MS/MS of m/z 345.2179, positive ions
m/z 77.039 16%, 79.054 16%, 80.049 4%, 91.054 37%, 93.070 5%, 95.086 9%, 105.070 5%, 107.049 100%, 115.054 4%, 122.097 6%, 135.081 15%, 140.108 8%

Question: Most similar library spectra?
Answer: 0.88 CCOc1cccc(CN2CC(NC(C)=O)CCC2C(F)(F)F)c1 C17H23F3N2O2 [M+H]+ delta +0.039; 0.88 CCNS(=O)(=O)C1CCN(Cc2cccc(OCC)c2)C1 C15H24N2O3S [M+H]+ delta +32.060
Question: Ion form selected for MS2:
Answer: [M+H]+
Question: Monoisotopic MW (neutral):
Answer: 344.2100
Question: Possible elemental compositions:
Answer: C15H31F3N2OS (-0.9 ppm), C17H29FN2O4 (-1.5 ppm), C20H28N2O3 (+1.8 ppm), C18H25FN6 (-5.4 ppm), C17H29F5O (-9.4 ppm); 27 CHNOPSFCl formulas within 10 ppm
Question: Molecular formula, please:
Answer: C20H28N2O3
Question: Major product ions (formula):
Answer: 135.081 C9H11O+, 107.049 C7H7O+, 91.054 C7H7+, 79.054 C6H7+, 77.039 C6H5+
Question: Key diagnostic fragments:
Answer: 91.054 = benzyl/tropylium, 77.039 = phenyl
Question: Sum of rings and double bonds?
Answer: 8
Question: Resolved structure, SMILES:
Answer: CCOc1ccccc1C(CC)NC(=O)N1CC2C3CCC(O3)C2C1
Question: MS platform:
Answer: Bruker timsTOF Pro 2
Question: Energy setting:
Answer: 60 eV
Question: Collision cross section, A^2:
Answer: 186.1
